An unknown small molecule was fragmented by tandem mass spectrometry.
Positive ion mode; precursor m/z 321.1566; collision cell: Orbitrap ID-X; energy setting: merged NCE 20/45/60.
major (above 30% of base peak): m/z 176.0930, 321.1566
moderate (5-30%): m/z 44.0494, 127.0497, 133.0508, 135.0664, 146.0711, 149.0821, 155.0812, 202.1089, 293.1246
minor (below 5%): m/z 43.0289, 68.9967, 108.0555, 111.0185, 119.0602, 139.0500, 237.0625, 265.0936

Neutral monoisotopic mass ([M+H]+): 321.1566 - 1.0073 = 320.1493 Da
For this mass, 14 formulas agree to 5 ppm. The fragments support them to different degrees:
C12H21FN4O5 -0.9 ppm, 30%
C16H16N8 -1.5 ppm, 81%
C15H20N4O4 +2.7 ppm, 47%
Evidence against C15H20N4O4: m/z 176.0930 is matched only by C8H10N5+ from C16H16N8.
Taking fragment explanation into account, C16H16N8 ranks highest (-1.5 ppm; RDBE 13).
Fragment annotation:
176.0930 C8H10N5+, loss of C8H7N3
146.0711 C8H8N3+, loss of C8H9N5
135.0664 C6H7N4+, loss of C10H10N4
133.0508 C6H5N4+, loss of C10H12N4
44.0494 C2H6N+, loss of C14H11N7
Identified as Cn1cnc2c(N3CCN(c4cnccc4C#N)CC3)ncnc21 (molecular formula C16H16N8).
